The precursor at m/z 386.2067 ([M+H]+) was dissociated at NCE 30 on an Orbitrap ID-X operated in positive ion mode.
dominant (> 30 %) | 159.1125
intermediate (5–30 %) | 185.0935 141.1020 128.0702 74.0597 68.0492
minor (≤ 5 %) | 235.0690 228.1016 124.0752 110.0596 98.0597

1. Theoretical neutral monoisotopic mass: 385.2002
2. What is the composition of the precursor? C21H28N3O4+
3. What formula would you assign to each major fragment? 159.1125 C7H15N2O2+, 141.1020 C7H13N2O+, 128.0702 C6H10NO2+, 98.0597 C5H8NO+, 74.0597 C3H8NO+, 68.0492 C4H6N+
4. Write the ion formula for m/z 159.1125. C7H15N2O2+
5. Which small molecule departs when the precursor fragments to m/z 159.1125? C14H13NO2
6. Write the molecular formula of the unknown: C21H27N3O4
7. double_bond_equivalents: 10
8. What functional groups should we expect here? amide, alcohol, methoxy, urea, benzene ring, pyrrolidine
9. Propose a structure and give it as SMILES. CNC(=O)CC1CN(C(=O)NCCc2ccc(OC)c3ccccc23)CC1O
